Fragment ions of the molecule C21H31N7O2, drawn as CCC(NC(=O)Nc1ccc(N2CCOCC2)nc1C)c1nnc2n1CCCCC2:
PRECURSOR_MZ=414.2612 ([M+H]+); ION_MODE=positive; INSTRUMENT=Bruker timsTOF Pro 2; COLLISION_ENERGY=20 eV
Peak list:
strong (>30%): 195.161 220.109 414.263
medium (5-30%): 221.140
weak (<5%): 138.103 178.135 194.129
